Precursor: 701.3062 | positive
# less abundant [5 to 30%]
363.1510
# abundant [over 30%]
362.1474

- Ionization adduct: [2M+Na]+
- Based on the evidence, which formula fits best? C19H21N3O3
- Major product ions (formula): 362.1474 C19H21N3NaO3+
- Which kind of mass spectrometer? Bruker timsTOF Pro 2
- CE: 20 eV
- Collision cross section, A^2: 259.4
